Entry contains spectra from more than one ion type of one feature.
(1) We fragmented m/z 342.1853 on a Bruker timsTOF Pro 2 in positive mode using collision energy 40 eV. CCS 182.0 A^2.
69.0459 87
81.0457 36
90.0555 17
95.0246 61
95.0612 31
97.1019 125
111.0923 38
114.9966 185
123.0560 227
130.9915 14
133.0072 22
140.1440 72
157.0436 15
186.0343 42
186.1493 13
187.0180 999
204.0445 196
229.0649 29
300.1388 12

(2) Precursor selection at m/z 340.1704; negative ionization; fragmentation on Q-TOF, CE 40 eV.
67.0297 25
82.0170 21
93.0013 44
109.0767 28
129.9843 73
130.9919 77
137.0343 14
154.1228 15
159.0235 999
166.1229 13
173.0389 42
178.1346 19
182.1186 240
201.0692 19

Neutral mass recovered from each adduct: 341.1780 from 342.1853 as [M+H]+; 341.1777 from 340.1704 as [M-H]-.
Candidate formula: C16H27N3O3S. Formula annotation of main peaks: from the [M+H]+ precursor, 140.1440 C9H18N+; 114.9966 C3H3N2OS+; 111.0923 C6H11N2+; 97.1019 C7H13+; 69.0459 C3H5N2+. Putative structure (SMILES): C(C)(C)n1ccnc1S(=O)(=O)C(C)C(=O)NC1CCCCC1C.
